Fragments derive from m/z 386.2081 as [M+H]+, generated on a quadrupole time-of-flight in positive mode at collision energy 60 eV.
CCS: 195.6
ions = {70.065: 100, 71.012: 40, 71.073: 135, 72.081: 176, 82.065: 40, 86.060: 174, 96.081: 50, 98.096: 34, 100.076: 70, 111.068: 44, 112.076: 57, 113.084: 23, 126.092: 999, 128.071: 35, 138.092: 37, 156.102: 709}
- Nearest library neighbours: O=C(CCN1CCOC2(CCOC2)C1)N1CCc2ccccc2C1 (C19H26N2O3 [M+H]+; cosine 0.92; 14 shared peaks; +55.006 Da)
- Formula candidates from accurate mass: C21H27N3O4 (+1.7 ppm), C15H36N3O2PS2 (+5.6 ppm), C13H28FN5O7 (+9.2 ppm); 63 CHNOPSFCl formulas within 10 ppm
- Formula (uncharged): C21H27N3O4
- Diagnostic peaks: 100.076 = methylene-morpholinium
- Structural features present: amide, lactam, tertiary amine, benzene ring, morpholine
- Predicted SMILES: O=C1Nc2ccccc2N(C(=O)CN2CCOC3(CCOC3)C2)C12CCCC2
